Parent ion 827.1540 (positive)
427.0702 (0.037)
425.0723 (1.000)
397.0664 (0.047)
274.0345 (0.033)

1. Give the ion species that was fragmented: [2M+Na]+
2. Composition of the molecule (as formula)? C18H18N4O3S2
3. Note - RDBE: 12
4. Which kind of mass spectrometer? Bruker timsTOF Pro 2
5. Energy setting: 20 eV
6. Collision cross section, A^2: 259.7
